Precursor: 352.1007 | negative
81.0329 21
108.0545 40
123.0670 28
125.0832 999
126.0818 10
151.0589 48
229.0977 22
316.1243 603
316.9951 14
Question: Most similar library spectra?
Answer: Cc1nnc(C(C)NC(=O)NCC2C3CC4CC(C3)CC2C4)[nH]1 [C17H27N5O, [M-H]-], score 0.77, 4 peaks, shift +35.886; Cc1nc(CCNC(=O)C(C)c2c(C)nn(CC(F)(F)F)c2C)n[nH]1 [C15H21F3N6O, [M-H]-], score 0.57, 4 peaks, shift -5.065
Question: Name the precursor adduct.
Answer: [M+Cl]-
Question: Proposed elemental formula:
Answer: C15H19N5OS
Question: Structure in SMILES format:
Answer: O=C(NCCCc1nc[nH]n1)NC1CCSc2ccccc21
Question: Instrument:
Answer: Bruker timsTOF Pro 2
Question: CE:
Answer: stepped 20/40/60 eV
Question: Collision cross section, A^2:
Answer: 257.1
